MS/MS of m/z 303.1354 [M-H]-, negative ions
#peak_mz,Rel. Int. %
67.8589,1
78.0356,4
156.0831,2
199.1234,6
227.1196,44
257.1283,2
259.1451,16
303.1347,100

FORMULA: C16H20N2O4
PRECURSOR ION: C16H19N2O4-
FRAGMENTS: 259.1451 C15H19N2O2-; 227.1196 C14H15N2O-; 199.1234 C13H15N2-; 78.0356 C5H4N-
SMILES: COc1ncccc1C(=O)N1C(C(=O)O)CC2CCCCC21
NAME: 1-(2-methoxypyridine-3-carbonyl)-octahydro-1H-indole-2-carboxylic acid
INSTRUMENT: Bruker timsTOF Pro 2
COLLISION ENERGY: 20 eV
CCS: 183.8
